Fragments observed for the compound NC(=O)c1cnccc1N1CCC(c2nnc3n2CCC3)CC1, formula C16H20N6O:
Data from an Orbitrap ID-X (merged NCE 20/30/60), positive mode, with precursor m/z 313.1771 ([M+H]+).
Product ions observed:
<pre>
67.0541 [58] "C5H7+"
110.0712 [42] "C5H8N3+"
119.0602 [23] "C7H7N2+"
121.0395 [52] "C6H5N2O+"
131.0604 [27] "C8H7N2+"
133.0396 [28] "C7H5N2O+"
147.0552 [23] "C8H7N2O+"
148.0868 [33] "C8H10N3+"
150.0912 [37]
150.1026 [55] "C8H12N3+"
159.0552 [42] "C9H7N2O+"
159.0916 [136] "C10H11N2+"
162.1027 [62] "C9H12N3+"
168.0681 [22] "C11H8N2+"
169.0760 [798] "C11H9N2+"
176.1182 [71] "C10H14N3+"
187.0866 [999] "C11H11N2O+"
278.1405 [143] "C16H16N5+"
296.1509 [824] "C16H18N5O+"
313.1769 [890] "C16H21N6O+"
</pre>
